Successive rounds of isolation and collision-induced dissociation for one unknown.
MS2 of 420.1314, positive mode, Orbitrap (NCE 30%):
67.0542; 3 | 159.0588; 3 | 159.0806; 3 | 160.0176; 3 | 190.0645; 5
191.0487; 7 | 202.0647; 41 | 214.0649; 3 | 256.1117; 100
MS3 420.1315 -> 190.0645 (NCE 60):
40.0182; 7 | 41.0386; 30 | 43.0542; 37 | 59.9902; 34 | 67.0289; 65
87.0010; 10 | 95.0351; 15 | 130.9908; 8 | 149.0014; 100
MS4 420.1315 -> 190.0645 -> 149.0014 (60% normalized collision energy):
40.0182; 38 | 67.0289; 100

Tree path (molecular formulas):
C16H21F3N5O3S+ -(C10H9F3N2O)-> C6H12N3O2S+
What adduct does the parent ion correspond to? [M+H]+
What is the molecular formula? C16H20F3N5O3S
What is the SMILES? O=S(=O)(c1cn(C(C)C)cn1)N1CCC(Oc2nccc(C(F)(F)F)n2)CC1
Compound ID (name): 2-[(1-{[1-(propan-2-yl)-1H-imidazol-4-yl]sulfonyl}piperidin-4-yl)oxy]-4-(trifluoromethyl)pyrimidine
